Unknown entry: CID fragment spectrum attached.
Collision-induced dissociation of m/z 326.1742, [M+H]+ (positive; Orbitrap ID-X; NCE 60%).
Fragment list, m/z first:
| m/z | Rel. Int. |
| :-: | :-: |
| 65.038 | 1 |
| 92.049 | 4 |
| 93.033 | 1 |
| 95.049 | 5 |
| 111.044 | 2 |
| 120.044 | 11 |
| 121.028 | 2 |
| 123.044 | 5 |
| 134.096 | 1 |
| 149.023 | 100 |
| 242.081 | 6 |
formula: C20H23NO3
smiles: CC(C)c1cccc(C(C)C)c1NC(=O)c1ccc2c(c1)OCO2
